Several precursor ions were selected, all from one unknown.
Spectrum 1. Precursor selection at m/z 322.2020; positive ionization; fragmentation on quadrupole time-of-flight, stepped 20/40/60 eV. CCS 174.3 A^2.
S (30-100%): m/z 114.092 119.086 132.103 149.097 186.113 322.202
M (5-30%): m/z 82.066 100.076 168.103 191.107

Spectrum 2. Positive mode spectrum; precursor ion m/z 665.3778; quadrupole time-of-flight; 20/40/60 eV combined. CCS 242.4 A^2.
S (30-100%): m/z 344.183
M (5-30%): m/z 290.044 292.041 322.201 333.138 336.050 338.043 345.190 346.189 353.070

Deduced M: 321.1947 from 322.2020 as [M+H]+, 321.1943 from 665.3778 as [2M+Na]+.
1. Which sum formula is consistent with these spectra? C18H27NO4
2. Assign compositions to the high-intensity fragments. from the [2M+Na]+ precursor, 344.183 C18H27NNaO4+
3. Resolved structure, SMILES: COC1CC(CO)N(C(=O)CCOc2cc(C)cc(C)c2C)C1
